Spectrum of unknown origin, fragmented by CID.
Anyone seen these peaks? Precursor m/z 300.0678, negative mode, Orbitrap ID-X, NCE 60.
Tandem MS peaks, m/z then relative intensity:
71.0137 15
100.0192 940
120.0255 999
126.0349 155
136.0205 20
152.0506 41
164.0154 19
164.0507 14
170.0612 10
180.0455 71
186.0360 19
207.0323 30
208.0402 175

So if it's [M-H]-, the molecule itself is 300.0678 + 1.0073 = 301.0751 Da.
My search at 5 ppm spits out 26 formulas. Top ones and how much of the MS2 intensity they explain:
C16H12FNO4 +0.1 ppm, 100%
C9H12FN7O2S -2.1 ppm, 99%
C10H13FN5O3P +3.6 ppm, 100%
Parsimony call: C16H12FNO4 (+0.1 ppm, RDBE 11) beats C10H13FN5O3P, which covers the fragments equally but needs more heteroatom kinds.
With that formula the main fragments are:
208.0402 C13H6NO2-, loss of C3H5FO2
180.0455 C12H6NO-, loss of C4H5FO3
120.0255 C7H3FN-, loss of C9H8O4
100.0192 C7H2N-, loss of C9H9FO4
Give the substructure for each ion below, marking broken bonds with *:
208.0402 *Oc1ccc(Oc2ccc(C#N)cc2*)cc1
120.0255 *c1ccc(C#N)cc1F
100.0192 *c1ccc(C#N)cc1*
Identification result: Cyhalofop (C16H12FNO4) with SMILES CC(Oc1ccc(Oc2ccc(C#N)cc2F)cc1)C(=O)O.
